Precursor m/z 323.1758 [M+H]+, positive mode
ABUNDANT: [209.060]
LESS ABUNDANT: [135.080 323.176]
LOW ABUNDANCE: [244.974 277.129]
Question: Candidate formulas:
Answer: C20H22N2O2 (+1.2 ppm), C10H20F2N8O2 (+2.5 ppm), C15H23ClN6 (+3.9 ppm), C18H27O3P (-3.9 ppm); 15 CHNOPSFCl formulas within 5 ppm
Question: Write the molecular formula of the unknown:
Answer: C20H22N2O2
Question: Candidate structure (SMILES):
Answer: CCN1CCN(C(=O)c2ccccc2C(=O)c2ccccc2)CC1
Question: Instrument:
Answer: Orbitrap ID-X
Question: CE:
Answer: NCE 20
